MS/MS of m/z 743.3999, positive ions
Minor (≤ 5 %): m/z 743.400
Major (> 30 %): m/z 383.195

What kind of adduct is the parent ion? [2M+Na]+. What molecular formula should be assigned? C20H28N2O4. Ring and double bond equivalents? 8. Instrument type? Bruker timsTOF Pro 2. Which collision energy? 20/40/60 eV combined. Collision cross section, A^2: 278.0.
